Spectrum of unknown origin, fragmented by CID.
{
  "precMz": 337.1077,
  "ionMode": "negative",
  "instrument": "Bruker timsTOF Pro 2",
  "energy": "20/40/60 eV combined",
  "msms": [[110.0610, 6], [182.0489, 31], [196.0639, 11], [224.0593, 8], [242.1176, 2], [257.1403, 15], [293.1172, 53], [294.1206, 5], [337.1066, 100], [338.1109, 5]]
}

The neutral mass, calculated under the [M-H]- assumption, is 337.1077 + 1.0073 = 338.1150 Da.
For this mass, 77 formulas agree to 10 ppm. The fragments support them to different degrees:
C15H19ClN4O3 +1.2 ppm, 93%
C11H20FN4O5P -1.7 ppm, 93%
C14H19N4O4P +1.7 ppm, 93%
C9H20ClN8O2P +4.3 ppm, 93%
C13H23FN2O3S2 +4.6 ppm, 93%
C15H19ClN4O3 and C14H19N4O4P explain the fragments about equally well. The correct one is C15H19ClN4O3 (+1.2 ppm, RDBE 8).
Fragment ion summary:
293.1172 C14H18ClN4O-, loss of carbon dioxide (CO2)
257.1403 C14H17N4O-, loss of CHClO2
224.0593 C10H11ClN3O-, loss of C5H7NO2
196.0639 C9H11ClN3-, loss of C6H7NO3
182.0489 C8H9ClN3-, loss of C7H9NO3
110.0610 C6H8NO-, loss of C9H10ClN3O2
Assign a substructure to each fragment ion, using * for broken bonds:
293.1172 *C(C)(NC(=O)c1nc(N2CCCC2)ncc1Cl)C1CC1
257.1403 *c1cnc(N2CCCC2)nc1C(=O)NC(*)(C)C1CC1
224.0593 *c1ncc(Cl)c(C(=O)NC(*)(C)C2CC2)n1
182.0489 *c1nc(N2CCCC2)ncc1Cl
Identification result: 2-{[5-chloro-2-(pyrrolidin-1-yl)pyrimidin-4-yl]formamido}-2-cyclopropylpropanoic acid (C15H19ClN4O3) with SMILES N(C(=O)c1nc(N2CCCC2)ncc1Cl)C(C)(C(=O)O)C1CC1.
Note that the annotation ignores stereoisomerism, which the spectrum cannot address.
